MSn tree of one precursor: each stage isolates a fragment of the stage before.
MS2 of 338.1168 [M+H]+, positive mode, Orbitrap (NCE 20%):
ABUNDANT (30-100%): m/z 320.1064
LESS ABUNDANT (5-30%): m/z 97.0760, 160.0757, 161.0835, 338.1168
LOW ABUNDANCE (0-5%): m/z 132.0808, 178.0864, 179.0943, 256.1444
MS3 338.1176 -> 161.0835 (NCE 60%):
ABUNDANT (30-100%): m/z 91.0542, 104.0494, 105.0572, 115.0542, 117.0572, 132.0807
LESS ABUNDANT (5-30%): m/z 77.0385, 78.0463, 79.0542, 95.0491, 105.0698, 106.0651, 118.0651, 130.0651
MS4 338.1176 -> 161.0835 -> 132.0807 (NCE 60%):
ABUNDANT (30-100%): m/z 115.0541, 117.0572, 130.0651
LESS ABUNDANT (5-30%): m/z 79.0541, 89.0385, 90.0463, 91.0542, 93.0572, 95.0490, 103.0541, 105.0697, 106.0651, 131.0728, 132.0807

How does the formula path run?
C15H20N3O4S+ -(C5H9N2O3S)-> C10H11NO+ -(CHO)-> C9H10N+
Q: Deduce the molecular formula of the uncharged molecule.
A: C15H19N3O4S
Q: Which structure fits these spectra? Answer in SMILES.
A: OC(=O)CCCc1ccc(NS(=O)(=O)c2c(C)cnn2C)cc1
